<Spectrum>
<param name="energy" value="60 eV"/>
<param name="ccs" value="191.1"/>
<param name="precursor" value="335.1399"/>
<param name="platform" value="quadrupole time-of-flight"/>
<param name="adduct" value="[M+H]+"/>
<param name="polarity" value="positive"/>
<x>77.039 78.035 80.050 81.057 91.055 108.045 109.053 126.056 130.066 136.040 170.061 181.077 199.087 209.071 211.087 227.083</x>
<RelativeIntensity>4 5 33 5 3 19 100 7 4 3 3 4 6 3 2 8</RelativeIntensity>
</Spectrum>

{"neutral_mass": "334.1317", "candidate_formulas": "C18H23O4P (-2.3 ppm), C20H18N2O3 (+2.6 ppm), C10H25ClFN4O3P (-3.2 ppm); 66 CHNOPSFCl formulas within 10 ppm", "formula": "C20H18N2O3", "diagnostic_ions": "77.039 = phenyl", "smiles": "Cc1ccc(Oc2ccc(NC(=O)c3ccn(C)c(=O)c3)cc2)cc1"}
